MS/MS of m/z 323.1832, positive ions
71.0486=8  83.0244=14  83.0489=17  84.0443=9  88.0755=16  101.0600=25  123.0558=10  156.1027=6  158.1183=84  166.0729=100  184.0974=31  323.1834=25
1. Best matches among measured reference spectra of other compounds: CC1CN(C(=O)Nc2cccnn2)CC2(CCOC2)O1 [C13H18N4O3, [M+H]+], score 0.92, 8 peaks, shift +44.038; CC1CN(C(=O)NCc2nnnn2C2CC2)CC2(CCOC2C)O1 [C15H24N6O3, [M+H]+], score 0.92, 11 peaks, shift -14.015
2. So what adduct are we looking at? [M+H]+
3. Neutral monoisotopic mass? 322.1753
4. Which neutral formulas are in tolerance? C11H23FN6O4 (-1.7 ppm), C14H22N6O3 (+1.8 ppm), C14H22F4N4 (-6.6 ppm); 26 CHNOPSFCl formulas within 10 ppm
5. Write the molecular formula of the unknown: C14H22N6O3
6. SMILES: CC1CN(C(=O)NCc2nnnn2C2CC2)CC2(CCOC2)O1
7. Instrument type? Bruker timsTOF Pro 2
8. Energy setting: 20/40/60 eV combined
9. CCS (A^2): 179.4
